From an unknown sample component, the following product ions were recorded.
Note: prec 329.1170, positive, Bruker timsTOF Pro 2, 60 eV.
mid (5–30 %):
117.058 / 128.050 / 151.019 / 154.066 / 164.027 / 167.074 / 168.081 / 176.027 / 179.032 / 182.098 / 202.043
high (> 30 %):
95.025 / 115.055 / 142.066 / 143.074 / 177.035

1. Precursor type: [M+H]+
2. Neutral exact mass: 328.1091
3. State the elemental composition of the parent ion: C17H18ClN4O+
4. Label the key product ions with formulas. 143.074 C10H9N+, 142.066 C10H8N+, 95.025 C4H3N2O+
5. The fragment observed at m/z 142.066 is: C10H8N+
6. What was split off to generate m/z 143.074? C7H9ClN3O
7. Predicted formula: C17H17ClN4O
8. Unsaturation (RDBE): 11
9. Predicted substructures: amide; benzene ring; indole; pyrazole; aryl chloride
10. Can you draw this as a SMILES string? O=C(NCCc1c[nH]c2ccc(Cl)cc12)c1ccnn1C1CC1
11. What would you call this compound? N-[2-(5-chloro-1H-indol-3-yl)ethyl]-1-cyclopropyl-1H-pyrazole-5-carboxamide
